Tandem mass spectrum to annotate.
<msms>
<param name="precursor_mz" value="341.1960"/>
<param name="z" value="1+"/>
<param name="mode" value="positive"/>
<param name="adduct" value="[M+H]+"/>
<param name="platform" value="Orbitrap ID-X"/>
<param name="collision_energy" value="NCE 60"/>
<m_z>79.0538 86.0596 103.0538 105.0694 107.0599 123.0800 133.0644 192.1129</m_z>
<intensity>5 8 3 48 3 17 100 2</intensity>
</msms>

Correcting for [M+H]+, the parent compound comes out at 341.1960 - 1.0073 = 340.1887 Da.
There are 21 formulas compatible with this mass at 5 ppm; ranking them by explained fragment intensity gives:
C12H21FN10O +1.0 ppm, 100%
C19H24N4O2 -3.5 ppm, 100%
C18H28O6 +0.4 ppm, 94%
C19H29FO2S +4.4 ppm, 94%
C19H32OS2 -2.2 ppm, 93%
Candidate C19H24N4O2 preferred (-3.5 ppm, RDBE 10); candidates such as C12H21FN10O achieve the same coverage only with more heteroatom kinds.
Annotated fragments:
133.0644 C9H9O+, loss of C10H16N4O
105.0694 C8H9+, loss of C11H16N4O2
103.0538 C8H7+, loss of C11H18N4O2
86.0596 C4H8NO+, loss of C15H17N3O
Proposed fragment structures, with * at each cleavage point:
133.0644 *C(=O)c1cc(C)ccc1C
105.0694 *c1cc(C)ccc1C
103.0538 *c1cc(C)ccc1C
86.0596 *N1CCOCC1
Correct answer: Cc1ccc(C)c(C(=O)NCc2nc(C)cc(N3CCOCC3)n2)c1 with formula C19H24N4O2
